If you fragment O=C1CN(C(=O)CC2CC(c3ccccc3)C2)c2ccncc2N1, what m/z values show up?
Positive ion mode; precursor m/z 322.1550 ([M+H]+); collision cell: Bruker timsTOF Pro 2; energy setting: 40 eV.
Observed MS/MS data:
150.0672	999	C7H8N3O+
122.0718	129	C6H8N3+
91.0546	147	C7H7+
Collision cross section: 182.2
